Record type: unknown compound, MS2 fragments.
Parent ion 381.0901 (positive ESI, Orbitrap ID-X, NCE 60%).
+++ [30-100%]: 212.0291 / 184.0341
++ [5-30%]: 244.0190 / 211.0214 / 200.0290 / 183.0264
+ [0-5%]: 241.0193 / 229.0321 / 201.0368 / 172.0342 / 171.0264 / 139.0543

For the [M+H]+ case the neutral comes to 381.0901 - 1.0073 = 380.0828 Da.
Formula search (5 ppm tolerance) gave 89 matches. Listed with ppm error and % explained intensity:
C12H12N8O7 -0.2 ppm, 100%
C10H14F2N8O4S +0.4 ppm, 100%
C20H16N2O4S -0.7 ppm, 100%
Tied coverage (C20H16N2O4S / C12H12N8O7). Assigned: C20H16N2O4S | -0.7 ppm | RDBE 14
Assign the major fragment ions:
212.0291 C13H8OS+, loss of C7H9N2O3
211.0214 C13H7OS+, loss of C7H10N2O3
200.0290 C12H8OS+, loss of C8H9N2O3
184.0341 C12H8S+, loss of C8H9N2O4
183.0264 C12H7S+, loss of C8H10N2O4
Explained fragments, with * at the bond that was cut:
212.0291 *C(=O)c1ccccc1Sc1ccc(*)cc1
211.0214 *C(=O)c1ccccc1Sc1ccc(*)cc1
184.0341 *c1ccc(Sc2ccccc2*)cc1
183.0264 *c1ccc(Sc2ccccc2*)cc1
The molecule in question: RN-18 (C20H16N2O4S), SMILES c1(OC)ccccc1NC(=O)c1ccccc1Sc1ccc([N+](=O)[O-])cc1.
State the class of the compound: Benzenoids > Benzene and substituted derivatives > Anilides
